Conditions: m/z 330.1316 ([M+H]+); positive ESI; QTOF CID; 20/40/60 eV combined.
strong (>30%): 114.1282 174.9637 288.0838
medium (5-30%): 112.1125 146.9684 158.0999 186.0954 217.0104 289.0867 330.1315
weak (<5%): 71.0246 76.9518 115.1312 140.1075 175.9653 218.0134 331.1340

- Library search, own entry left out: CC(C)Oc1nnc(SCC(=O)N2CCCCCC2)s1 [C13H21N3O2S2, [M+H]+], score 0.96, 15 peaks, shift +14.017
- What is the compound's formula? C14H23N3O2S2
- Identify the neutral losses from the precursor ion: C3H6 (propene) to 288.0838
- Detected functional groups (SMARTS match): amide; thioether; long alkyl chain
- SMILES: CC(C)Oc1nnc(SCC(=O)N2CCCCCCC2)s1
